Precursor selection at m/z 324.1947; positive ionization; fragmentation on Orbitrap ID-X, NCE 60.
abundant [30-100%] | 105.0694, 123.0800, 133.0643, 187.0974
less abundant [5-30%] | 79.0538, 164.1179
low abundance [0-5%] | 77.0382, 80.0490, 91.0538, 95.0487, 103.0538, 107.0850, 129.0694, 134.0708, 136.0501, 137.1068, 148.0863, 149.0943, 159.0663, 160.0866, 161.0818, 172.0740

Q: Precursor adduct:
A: [M+H]+
Q: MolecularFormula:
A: C21H25NO2
Q: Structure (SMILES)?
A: Cc1cc(C)cc(C(=O)NCC2(c3ccccc3)CCOCC2)c1
